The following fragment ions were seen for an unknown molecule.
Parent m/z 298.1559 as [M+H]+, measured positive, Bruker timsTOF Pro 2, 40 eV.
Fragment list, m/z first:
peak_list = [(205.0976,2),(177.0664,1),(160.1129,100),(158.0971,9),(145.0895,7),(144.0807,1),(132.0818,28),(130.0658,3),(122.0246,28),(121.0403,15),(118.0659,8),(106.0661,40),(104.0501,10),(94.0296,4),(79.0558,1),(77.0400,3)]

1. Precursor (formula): C17H20N3O2+
2. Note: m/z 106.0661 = C7H8N+
3. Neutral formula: C17H19N3O2
4. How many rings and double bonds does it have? 10
5. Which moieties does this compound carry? amide, aniline nitrogen, benzene ring, pyridine, piperidine
6. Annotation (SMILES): O=C(NC1CCN(c2ccccc2)CC1)c1cccnc1O
7. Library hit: 2-hydroxy-N-(1-phenylpiperidin-4-yl)pyridine-3-carboxamide
